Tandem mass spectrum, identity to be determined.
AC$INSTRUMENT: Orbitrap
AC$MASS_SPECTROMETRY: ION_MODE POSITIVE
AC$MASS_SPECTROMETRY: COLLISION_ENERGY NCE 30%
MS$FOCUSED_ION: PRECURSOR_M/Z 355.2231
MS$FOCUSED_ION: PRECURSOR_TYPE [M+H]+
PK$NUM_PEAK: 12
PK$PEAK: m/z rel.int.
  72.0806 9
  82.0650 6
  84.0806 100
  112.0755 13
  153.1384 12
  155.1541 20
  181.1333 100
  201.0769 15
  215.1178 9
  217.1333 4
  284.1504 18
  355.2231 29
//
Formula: C19H26N6O
Groups: tertiary amine, urea, benzene ring, piperidine, pyrrolidine
Smiles: O=C(Nc1cccc(Cn2cncn2)c1)N1CCCC(N2CCCC2)C1
